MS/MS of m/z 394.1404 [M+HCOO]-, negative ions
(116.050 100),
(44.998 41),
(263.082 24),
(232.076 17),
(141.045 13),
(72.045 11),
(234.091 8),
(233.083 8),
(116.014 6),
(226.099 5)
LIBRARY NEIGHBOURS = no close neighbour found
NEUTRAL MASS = 349.1426
CANDIDATE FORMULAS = C16H23F3NO2P (+1.0 ppm), C20H19N3O3 (-1.3 ppm), C12H21ClFN7O2 (-2.1 ppm), C13H19N9OS (-3.2 ppm), C20H22ClF2N (+3.8 ppm); 30 CHNOPSFCl formulas within 5 ppm
FORMULA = C20H19N3O3
FRAGMENTS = 263.082 C16H11N2O2-; 232.076 C16H10NO-; 141.045 C9H5N2-; 116.050 C8H6N-; 44.998 CHO2-
SMILES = CNC(=O)C1Cc2c([nH]c3ccccc23)C(c2ccc3c(c2)OCO3)N1
INSTRUMENT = Orbitrap ID-X
COLLISION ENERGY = NCE 60
